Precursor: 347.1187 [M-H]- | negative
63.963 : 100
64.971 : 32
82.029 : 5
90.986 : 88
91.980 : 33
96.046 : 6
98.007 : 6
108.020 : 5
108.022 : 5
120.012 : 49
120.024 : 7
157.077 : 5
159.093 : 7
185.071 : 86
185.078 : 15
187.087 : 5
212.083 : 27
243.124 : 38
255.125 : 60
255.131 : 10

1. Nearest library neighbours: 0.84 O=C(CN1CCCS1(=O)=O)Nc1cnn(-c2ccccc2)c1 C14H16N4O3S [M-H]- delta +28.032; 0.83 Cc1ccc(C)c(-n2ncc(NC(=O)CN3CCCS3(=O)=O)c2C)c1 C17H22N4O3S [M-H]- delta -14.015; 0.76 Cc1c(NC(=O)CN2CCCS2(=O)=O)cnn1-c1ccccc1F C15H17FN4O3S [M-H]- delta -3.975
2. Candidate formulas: C14H14F2N8O (+0.3 ppm), C16H20N4O3S (+1.0 ppm), C9H26ClN6O2PS (-1.2 ppm), C13H18F2N4O5 (+4.2 ppm), C12H19F2N6O2P (-4.4 ppm); 86 CHNOPSFCl formulas within 10 ppm
3. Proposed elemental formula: C16H20N4O3S
4. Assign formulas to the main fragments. 255.125 C14H15N4O-; 243.124 C13H15N4O-; 212.083 C12H10N3O-; 120.012 C3H6NO2S-; 91.980 CH2NO2S-; 90.986 C2H3O2S-; 64.971 HO2S-; 63.963 O2S-
5. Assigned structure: O=C(CN1CCCS1(=O)=O)Nc1cnn(-c2ccc(C)cc2C)c1
6. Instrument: Bruker timsTOF Pro 2
7. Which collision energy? 40 eV
8. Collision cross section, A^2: 189.4
